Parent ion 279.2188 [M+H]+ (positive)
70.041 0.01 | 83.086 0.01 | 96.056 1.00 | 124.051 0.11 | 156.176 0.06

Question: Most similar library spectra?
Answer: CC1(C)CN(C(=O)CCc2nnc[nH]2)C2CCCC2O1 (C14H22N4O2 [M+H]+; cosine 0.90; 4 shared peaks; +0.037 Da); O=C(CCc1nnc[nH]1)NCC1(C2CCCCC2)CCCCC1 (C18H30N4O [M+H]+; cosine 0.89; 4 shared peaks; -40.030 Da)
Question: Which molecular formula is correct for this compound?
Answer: C15H26N4O
Question: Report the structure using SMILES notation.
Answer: CCC1(CC)CCCN(C(=O)CCc2nnc[nH]2)CC1
Question: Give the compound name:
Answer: 1-(4,4-diethylazepan-1-yl)-3-(4H-1,2,4-triazol-3-yl)propan-1-one
Question: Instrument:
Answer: Bruker timsTOF Pro 2
Question: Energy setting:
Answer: 60 eV
Question: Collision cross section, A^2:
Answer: 170.5
